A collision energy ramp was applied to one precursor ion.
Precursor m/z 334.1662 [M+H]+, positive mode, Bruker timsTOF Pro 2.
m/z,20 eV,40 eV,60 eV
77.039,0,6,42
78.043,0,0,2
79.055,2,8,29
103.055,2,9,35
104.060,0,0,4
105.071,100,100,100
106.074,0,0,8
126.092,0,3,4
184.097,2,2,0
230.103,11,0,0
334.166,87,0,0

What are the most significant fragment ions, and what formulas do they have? 230.103 C10H16NO5+, 105.071 C8H9+, 103.055 C8H7+, 79.055 C6H7+, 77.039 C6H5+
Molecular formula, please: C18H23NO5
Structure, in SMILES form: OC(=O)C12CCOCC1CN(C(=O)COCCc1ccccc1)C2
